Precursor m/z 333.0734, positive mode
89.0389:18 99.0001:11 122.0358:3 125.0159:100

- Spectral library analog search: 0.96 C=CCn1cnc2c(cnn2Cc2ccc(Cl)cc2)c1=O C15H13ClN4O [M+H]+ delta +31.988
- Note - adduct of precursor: [M+H]+
- Molecular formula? C13H12ClF3N4O
- Compound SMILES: O=C(NCc1ccc(Cl)cc1)Nc1cnn(CC(F)(F)F)c1
- Which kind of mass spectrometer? Bruker timsTOF Pro 2
- Energy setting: 60 eV
- Collision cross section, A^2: 174.7
